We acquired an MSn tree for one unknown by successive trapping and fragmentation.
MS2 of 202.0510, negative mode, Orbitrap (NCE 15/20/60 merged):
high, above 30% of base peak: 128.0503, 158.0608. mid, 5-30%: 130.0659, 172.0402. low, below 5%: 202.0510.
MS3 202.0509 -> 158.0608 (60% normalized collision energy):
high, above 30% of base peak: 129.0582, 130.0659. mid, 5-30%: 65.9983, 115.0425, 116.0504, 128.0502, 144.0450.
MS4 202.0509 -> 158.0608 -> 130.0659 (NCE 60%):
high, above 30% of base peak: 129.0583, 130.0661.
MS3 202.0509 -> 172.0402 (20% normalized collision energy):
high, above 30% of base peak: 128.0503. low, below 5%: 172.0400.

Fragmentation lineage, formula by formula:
C11H8NO3- -(CO2)-> C10H8NO- -(CO)-> C9H8N-
C11H8NO3- -(CH2O)-> C10H6NO2-
Q: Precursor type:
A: [M-H]-
Q: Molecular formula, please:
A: C11H9NO3
Q: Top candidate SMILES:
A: COc1cnc2ccccc2c1C(=O)O
